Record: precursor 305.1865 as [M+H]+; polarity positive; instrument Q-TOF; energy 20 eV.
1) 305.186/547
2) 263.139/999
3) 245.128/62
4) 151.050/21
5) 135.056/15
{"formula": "C17H24N2O3", "smiles": "CC(C)OC(=O)c1cccnc1N1CCC2OCCCC2C1"}
